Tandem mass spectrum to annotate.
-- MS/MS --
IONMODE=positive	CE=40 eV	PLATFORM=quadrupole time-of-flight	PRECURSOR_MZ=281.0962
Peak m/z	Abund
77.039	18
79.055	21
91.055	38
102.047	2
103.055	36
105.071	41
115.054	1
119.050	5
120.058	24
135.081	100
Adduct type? [M+H]+. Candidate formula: C13H16N2O3S. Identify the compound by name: 1-(5-methoxy-2,4-dimethylbenzenesulfonyl)-3-methyl-1H-pyrazole. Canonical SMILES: O=S(=O)(c1cc(OC)c(C)cc1C)n1ccc(C)n1.
